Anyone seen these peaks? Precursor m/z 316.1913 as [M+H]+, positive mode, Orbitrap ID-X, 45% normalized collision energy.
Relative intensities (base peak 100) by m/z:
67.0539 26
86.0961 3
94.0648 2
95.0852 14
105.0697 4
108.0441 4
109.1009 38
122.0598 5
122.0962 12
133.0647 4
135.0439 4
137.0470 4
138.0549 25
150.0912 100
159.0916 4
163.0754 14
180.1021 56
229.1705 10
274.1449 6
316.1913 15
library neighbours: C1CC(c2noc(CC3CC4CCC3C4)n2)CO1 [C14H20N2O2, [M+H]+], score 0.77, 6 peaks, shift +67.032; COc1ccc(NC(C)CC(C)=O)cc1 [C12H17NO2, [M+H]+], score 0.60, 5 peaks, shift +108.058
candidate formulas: C12H25N7OS (-0.3 ppm), C11H27ClFN5O2 (+0.9 ppm), C16H26FNO4 (-1.8 ppm), C19H25NO3 (+1.8 ppm), C9H23F2N7O3 (+3.1 ppm); 10 CHNOPSFCl formulas within 5 ppm
formula: C19H25NO3
fragments: 180.1021 C10H14NO2+; 150.0912 C9H12NO+; 138.0549 C7H8NO2+; 109.1009 C8H13+; 67.0539 C5H7+
groups: amide, benzene ring
smiles: CCCc1cc2c(cc1NC(=O)CC1CC3CCC1C3)OCO2
